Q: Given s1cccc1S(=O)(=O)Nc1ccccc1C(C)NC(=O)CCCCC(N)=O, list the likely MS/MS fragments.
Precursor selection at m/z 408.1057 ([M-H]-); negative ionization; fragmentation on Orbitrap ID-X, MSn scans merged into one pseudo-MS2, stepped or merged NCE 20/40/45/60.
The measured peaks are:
40.019 | 2.8 [C2H2N-]
41.998 | 38.2 [CNO-]
52.019 | 2.4 [C3H2N-]
56.980 | 9.5
82.996 | 100.0 [C4H3S-]
107.061 | 6.6 [C6H7N2-]
116.051 | 5.7 [C8H6N-]
125.072 | 18.0 [C6H9N2O-]
143.082 | 4.0 [C6H11N2O2-]
146.958 | 21.4 [C4H3O2S2-]
264.016 | 13.6 [C12H10NO2S2-]
281.042 | 46.7 [C12H13N2O2S2-]
408.106 | 3.4 [C18H22N3O4S2-]
